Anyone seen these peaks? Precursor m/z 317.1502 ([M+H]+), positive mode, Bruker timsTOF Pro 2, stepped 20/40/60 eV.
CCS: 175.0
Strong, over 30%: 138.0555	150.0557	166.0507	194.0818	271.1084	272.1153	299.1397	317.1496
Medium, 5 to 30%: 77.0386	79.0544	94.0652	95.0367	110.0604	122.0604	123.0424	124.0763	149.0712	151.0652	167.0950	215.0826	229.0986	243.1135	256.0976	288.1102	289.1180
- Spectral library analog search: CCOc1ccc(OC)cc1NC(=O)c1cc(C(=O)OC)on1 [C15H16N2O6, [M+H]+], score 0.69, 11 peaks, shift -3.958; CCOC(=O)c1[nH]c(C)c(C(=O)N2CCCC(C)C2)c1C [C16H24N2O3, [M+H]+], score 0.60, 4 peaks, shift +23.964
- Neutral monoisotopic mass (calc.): 316.1423
- Write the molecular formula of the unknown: C17H20N2O4
- Which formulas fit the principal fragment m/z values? 299.1397 C17H19N2O3+; 272.1153 C15H16N2O3+; 271.1084 C15H15N2O3+; 194.0818 C10H12NO3+; 166.0507 C8H8NO3+; 150.0557 C8H8NO2+; 138.0555 C7H8NO2+; 122.0604 C7H8NO+
- how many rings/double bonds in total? 9
- Putative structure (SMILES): C1CCc2c(C(=O)Nc3cc(OC)ccc3OCC)noc2C1
